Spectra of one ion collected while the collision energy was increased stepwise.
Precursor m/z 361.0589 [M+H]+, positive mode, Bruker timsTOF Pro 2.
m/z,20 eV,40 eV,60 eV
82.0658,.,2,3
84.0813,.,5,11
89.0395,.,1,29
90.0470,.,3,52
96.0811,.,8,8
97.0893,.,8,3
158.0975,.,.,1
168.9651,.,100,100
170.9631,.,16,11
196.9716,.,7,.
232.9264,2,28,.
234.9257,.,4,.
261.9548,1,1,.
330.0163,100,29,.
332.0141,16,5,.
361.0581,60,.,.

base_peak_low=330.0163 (C13H17BrNO2S+); base_peak_high=168.9651 (C7H6Br+)
fragments	330.0163 C13H17BrNO2S+; 232.9264 C7H6BrO2S+; 168.9651 C7H6Br+; 90.0470 C7H6+; 89.0395 C7H5+; 84.0813 C5H10N+
formula	C14H21BrN2O2S
smiles	CNCC1CCN(S(=O)(=O)c2cccc(C)c2Br)CC1
